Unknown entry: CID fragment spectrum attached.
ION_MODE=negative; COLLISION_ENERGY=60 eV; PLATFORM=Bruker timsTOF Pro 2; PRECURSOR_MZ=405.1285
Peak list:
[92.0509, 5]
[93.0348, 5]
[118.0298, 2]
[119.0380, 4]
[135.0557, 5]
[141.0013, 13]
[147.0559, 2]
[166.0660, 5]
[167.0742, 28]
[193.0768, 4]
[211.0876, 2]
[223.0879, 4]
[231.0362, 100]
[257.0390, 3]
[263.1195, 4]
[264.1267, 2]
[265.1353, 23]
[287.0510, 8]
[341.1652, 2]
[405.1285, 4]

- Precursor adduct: [M-H]-
- Neutral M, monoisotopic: 406.1351
- Formula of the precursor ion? C23H21N2O3S-
- Assign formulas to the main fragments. 265.1353 C17H17N2O-; 231.0362 C12H9NO2S-; 141.0013 C6H5O2S-
- Composition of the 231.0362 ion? C12H9NO2S-
- Neutral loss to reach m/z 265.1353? C6H4O2S
- what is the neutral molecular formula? C23H22N2O3S
- Anyone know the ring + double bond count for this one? 14
- Functional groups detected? amide; aniline nitrogen; sulfonamide; benzene ring; pyrrolidine
- Report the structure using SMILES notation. O=C(c1ccc(NS(=O)(=O)c2ccccc2)cc1)N1CCCC1c1ccccc1
